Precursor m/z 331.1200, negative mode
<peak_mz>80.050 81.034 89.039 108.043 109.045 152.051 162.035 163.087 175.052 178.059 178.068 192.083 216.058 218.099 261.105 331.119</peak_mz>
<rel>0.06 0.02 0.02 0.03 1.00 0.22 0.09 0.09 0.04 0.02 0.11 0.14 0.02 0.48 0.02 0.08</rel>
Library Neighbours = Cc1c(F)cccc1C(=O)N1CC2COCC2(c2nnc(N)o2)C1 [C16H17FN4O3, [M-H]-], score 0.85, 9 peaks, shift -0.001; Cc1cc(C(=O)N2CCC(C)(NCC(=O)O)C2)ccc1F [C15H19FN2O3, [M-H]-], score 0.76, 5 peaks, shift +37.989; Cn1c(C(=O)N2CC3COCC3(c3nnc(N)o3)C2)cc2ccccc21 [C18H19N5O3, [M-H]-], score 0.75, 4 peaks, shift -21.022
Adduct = [M-H]-
Neutral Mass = 332.1285
Formula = C16H17FN4O3
Smiles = Cc1cc(F)ccc1C(=O)N1CC2COCC2(c2nnc(N)o2)C1
Name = 5-[(3aS,6aS)-5-(4-fluoro-2-methylbenzoyl)-hexahydro-1H-furo[3,4-c]pyrrol-3a-yl]-1,3,4-oxadiazol-2-amine
Instrument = Bruker timsTOF Pro 2
Collision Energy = 40 eV
Ccs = 175.8
